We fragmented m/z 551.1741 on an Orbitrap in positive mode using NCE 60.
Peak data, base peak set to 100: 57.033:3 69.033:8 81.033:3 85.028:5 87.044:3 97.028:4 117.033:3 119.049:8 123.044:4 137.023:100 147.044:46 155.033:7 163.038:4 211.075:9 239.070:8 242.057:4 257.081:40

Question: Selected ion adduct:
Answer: [M+H]+
Question: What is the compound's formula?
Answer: C26H30O13
Question: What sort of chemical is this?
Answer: Phenylpropanoids and polyketides > Flavonoids
Question: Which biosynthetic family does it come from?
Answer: Shikimates and Phenylpropanoids; Flavonoids
Question: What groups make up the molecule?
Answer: ketone; phenol; alcohol; glycoside; benzene ring
Question: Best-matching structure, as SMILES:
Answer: O=C(C=Cc1ccc(O)cc1)c1ccc(OC2OC(CO)C(O)C(O)C2OC2OCC(O)(CO)C2O)cc1O
Question: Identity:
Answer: Licraside
Question: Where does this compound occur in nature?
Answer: Glycyrrhiza uralensis, Glycyrrhiza inflata, Glycyrrhiza glabra and others
